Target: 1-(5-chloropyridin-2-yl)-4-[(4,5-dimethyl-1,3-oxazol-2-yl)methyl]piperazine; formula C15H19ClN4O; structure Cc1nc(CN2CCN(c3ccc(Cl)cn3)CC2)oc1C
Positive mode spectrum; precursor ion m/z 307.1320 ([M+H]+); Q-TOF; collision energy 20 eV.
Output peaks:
strong (>30%): 110.061 [C6H8NO+] 198.080 [C9H13ClN3+] 210.080 [C10H13ClN3+] 307.133 [C15H20ClN4O+]
medium (5-30%): 155.038 [C7H8ClN2+] 181.053 [C9H10ClN2+] 196.064 [C9H11ClN3+]
